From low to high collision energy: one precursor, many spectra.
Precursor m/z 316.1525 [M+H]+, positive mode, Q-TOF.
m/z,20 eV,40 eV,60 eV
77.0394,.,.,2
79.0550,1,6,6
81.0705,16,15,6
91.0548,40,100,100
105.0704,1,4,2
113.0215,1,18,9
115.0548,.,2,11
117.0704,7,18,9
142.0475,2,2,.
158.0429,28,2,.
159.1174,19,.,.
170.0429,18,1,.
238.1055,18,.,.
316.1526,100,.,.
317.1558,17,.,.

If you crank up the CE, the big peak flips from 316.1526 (C16H21F3NO2+) to 91.0548 (C7H7+).
- What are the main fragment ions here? 238.1055 C10H15F3NO2+, 170.0429 C5H7F3NO2+, 159.1174 C12H15+, 158.0429 C4H7F3NO2+, 117.0704 C9H9+, 113.0215 C3H4F3O+, 91.0548 C7H7+, 81.0705 C6H9+
- Deduce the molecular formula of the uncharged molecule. C16H20F3NO2
- What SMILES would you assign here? O=C(COCC(F)(F)F)NCC1CCCC1c1ccccc1
